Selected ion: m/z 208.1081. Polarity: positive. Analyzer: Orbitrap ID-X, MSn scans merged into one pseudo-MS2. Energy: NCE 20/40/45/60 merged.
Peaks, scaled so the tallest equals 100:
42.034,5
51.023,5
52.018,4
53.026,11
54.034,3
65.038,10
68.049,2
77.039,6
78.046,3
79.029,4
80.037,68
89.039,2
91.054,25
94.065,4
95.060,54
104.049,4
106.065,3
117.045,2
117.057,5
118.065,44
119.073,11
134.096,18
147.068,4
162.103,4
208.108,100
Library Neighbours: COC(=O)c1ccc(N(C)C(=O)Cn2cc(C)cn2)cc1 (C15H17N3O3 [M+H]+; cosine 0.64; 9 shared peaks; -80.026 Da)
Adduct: [M+H]+
Formula: C10H13N3O2
Fragments: 162.103 C9H12N3+, 104.049 C7H6N+, 80.037 C4H4N2+, 79.029 C4H3N2+, 42.034 C2H4N+
Smiles: CN(C)c1cc(C(=O)O)nnc1C1CC1
